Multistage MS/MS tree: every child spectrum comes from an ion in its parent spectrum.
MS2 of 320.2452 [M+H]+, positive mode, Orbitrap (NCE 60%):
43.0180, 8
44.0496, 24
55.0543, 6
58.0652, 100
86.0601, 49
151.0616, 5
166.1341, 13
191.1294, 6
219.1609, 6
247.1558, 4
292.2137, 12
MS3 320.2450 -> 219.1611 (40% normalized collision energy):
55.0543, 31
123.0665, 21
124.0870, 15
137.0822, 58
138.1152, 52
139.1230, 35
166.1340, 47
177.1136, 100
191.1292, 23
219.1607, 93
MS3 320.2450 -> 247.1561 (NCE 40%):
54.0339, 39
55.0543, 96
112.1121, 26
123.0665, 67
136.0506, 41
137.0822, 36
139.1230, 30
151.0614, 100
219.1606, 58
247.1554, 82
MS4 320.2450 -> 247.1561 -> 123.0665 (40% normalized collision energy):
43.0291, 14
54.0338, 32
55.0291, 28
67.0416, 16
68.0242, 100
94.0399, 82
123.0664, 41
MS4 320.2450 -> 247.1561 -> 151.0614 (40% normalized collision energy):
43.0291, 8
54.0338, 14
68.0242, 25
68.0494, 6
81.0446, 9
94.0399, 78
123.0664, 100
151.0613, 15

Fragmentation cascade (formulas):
C17H30N5O+ -(C5H11NO)-> C12H19N4+
C17H30N5O+ -(C4H11N)-> C13H19N4O+ -(C8H12O)-> C5H7N4+
C17H30N5O+ -(C4H11N)-> C13H19N4O+ -(C7H12)-> C6H7N4O+
1. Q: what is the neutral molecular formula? C17H29N5O
2. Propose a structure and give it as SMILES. CC1CC(C)CN(c2nnc(C3CCC3)n2CC(=O)N(C)C)C1
